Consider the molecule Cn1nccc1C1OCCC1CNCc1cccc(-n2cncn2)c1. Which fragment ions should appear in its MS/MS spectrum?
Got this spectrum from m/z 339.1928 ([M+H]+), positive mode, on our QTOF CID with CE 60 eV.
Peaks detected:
77.0391|18 83.0608|5 89.0390|12 94.0656|10 95.0609|9 103.0547|7 104.0499|24 106.0656|4 107.0613|8 121.0764|13 122.0842|20 123.0920|15 131.0608|16 135.0921|7 153.1026|13 158.0717|100
CCS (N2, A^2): 174.5
